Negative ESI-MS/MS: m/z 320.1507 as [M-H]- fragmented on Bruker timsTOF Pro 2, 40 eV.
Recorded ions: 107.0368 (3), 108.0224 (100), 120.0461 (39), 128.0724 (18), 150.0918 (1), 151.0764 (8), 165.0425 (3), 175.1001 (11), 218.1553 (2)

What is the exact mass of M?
321.1576
Parent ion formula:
C17H22NO5-
Main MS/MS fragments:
175.1001 C11H13NO-; 151.0764 C9H11O2-; 128.0724 C6H10NO2-; 120.0461 C7H6NO-; 108.0224 C6H4O2-
Which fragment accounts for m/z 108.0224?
C6H4O2-
Precursor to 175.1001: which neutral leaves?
C6H9O4
What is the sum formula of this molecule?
C17H23NO5
Rings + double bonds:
7
functional_groups:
carboxylic acid, amide, benzene ring, piperidine
Proposed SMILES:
CCCOc1ccc(OCC(=O)N2CCCC(C(=O)O)C2)cc1
